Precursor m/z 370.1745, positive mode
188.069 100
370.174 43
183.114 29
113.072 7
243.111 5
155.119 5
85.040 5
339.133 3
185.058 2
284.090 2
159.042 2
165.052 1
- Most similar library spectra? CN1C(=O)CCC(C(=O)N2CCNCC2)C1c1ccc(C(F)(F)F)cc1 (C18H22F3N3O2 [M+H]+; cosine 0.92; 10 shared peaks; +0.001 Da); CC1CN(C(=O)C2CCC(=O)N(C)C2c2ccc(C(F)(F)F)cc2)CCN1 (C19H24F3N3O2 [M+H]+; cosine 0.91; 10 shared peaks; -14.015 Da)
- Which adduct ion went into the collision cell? [M+H]+
- Provide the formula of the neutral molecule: C18H22F3N3O2
- Product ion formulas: 188.069 C9H9F3N+; 183.114 C9H15N2O2+; 113.072 C5H9N2O+
- What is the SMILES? CN1C(=O)CCC(C(=O)N2CCC(N)C2)C1c1ccc(C(F)(F)F)cc1
- Instrument: Bruker timsTOF Pro 2
- Collision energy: stepped 20/40/60 eV
- CCS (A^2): 189.0
